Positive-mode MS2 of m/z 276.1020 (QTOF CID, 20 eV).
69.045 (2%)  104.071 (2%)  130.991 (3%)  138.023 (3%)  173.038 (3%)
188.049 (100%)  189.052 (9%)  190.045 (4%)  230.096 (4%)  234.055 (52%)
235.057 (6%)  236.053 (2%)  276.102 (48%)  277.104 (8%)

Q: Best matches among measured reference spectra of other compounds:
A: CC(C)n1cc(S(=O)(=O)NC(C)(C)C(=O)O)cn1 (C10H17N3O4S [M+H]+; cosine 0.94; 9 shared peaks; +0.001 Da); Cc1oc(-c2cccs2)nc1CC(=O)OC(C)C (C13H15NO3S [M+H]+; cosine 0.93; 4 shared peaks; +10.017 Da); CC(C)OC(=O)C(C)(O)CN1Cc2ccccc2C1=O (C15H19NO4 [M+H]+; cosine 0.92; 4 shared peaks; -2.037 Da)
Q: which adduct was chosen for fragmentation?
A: [M+H]+
Q: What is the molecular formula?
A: C10H17N3O4S
Q: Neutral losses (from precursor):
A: C3H6 (propene) to 234.055, CH2O2 (formic acid (or H2O + CO)) to 230.096
Q: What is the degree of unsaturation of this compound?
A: 4
Q: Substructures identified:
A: carboxylic acid; sulfonamide; pyrazole
Q: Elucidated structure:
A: n1(C(C)C)cc(S(=O)(=O)N(C)C(C)C(=O)O)cn1
Q: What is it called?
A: (2S)-2-[N-methyl-1-(propan-2-yl)-1H-pyrazole-4-sulfonamido]propanoic acid
